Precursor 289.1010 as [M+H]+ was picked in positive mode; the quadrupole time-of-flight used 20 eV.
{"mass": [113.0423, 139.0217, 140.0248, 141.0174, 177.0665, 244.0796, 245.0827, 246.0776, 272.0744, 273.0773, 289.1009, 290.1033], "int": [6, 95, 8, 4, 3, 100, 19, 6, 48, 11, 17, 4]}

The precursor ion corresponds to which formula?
C15H17N2O2S+
Neutral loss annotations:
H3N (ammonia) to 272.0744; CH3NO (formamide (or NH3 + CO)) to 244.0796
Which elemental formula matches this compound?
C15H16N2O2S
Resolved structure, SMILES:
Cc1cc(C(=O)Nc2ccc(CC(N)=O)cc2)sc1C
